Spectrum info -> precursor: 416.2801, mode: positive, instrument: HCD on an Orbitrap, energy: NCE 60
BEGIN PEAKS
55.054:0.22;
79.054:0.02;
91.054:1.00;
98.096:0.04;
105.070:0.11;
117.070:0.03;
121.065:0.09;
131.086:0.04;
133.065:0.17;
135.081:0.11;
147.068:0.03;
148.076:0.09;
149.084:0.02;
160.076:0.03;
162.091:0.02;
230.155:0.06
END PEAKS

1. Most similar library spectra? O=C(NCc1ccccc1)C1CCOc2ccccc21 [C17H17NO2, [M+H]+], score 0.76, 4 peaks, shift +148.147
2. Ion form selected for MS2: [M+H]+
3. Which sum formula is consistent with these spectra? C25H37NO4
4. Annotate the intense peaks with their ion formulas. 133.065 C9H9O+; 91.054 C7H7+; 55.054 C4H7+
5. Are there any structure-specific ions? 91.054 = benzyl/tropylium
6. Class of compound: Benzene and substituted derivatives / Benzyl alcohols
7. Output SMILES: C(CCCOCCCCc1ccccc1)CCNCC(O)c1ccc(O)c(CO)c1
8. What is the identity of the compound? salmeterol
